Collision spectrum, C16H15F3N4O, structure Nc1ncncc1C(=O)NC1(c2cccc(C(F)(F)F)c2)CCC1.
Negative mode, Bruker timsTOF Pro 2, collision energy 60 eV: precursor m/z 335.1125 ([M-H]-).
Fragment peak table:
94.0412  100
161.0468  92
291.0512  63
120.0198  14
136.0508  14
145.0271  9
93.0455  7
262.0602  5
118.0403  4
67.0304  4
290.0543  4
143.0367  4
134.0357  3
119.0350  2
273.0528  2
Collision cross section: 176.1
